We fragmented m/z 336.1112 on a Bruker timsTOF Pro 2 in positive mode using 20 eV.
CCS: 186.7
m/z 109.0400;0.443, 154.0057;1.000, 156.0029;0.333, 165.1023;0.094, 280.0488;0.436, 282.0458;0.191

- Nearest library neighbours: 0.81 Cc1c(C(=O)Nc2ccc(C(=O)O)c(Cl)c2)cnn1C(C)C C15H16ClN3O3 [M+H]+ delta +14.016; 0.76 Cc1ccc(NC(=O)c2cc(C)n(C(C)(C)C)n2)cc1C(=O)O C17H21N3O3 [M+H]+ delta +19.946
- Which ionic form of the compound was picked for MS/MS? [M+H]+
- Which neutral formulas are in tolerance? C16H18ClN3O3 (+0.8 ppm), C14H17N5O3S (-3.8 ppm), C14H23ClNO4P (-4.2 ppm); 70 CHNOPSFCl formulas within 10 ppm
- Elemental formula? C16H18ClN3O3
- Product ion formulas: 280.0488 C12H11ClN3O3+, 154.0057 C7H5ClNO+, 109.0400 C5H5N2O+
- Which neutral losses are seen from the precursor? C4H8 (butene) to 280.0488
- Best-matching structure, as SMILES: N(C(=O)c1cc(C)n(C(C)(C)C)n1)c1ccc(C(=O)O)c(Cl)c1
